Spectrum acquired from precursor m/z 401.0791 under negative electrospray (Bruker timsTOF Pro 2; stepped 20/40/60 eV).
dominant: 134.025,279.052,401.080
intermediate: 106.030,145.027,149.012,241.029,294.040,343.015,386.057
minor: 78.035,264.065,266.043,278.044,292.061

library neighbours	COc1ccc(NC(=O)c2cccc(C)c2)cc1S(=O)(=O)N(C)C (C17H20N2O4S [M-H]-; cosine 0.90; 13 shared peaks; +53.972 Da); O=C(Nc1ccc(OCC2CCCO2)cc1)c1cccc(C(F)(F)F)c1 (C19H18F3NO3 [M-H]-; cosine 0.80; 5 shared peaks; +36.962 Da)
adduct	[M-H]-
formula	C17H17F3N2O4S
smiles	c1cc(C(=O)Nc2ccc(OC)c(S(=O)(=O)N(C)C)c2)ccc1C(F)(F)F
